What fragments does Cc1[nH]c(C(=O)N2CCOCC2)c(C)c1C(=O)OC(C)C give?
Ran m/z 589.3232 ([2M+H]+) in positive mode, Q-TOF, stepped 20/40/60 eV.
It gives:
295.1672 | 100 (C15H23N2O4+); 208.0981 | 58 (C11H14NO3+); 166.0499 | 23 (C8H8NO3+); 145.0835 | 3; 122.0612 | 5 (C7H8NO+); 114.0560 | 8 (C5H8NO2+); 88.0765 | 6 (C4H10NO+); 70.0285 | 3 (C3H4NO+)
